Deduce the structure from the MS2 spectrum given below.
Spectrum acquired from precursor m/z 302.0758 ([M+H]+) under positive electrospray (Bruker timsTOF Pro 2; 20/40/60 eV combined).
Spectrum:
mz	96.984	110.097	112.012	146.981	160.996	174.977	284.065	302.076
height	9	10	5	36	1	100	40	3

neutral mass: 301.0681
precursor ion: C14H15ClF2NO2+
fragments: 284.065 C14H13ClF2NO+; 174.977 C7H2ClF2O+; 146.981 C6H2ClF2+; 112.012 C6H2F2+; 110.097 C7H12N+
neutral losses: H2O (water) to 284.065
formula: C14H14ClF2NO2
rdbe: 7
groups: amide, alcohol, benzene ring, piperidine, aryl fluoride, aryl chloride
smiles: O=C(c1cc(F)c(Cl)cc1F)N1CCCC2CC21CO
